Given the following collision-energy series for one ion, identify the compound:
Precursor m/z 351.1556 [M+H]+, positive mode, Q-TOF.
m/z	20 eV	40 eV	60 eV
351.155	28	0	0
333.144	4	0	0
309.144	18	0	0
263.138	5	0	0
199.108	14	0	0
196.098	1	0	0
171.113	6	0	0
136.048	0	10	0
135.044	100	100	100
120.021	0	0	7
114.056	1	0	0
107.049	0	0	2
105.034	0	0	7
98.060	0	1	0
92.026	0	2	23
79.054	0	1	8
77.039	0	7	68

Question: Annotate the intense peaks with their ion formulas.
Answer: 309.144 C15H21N2O5+, 199.108 C9H15N2O3+, 135.044 C8H7O2+, 92.026 C6H4O+, 77.039 C6H5+
Question: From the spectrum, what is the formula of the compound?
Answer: C17H22N2O6
Question: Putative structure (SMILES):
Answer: COc1ccccc1C(=O)N1CCOC(CN(CC(=O)O)C(C)=O)C1
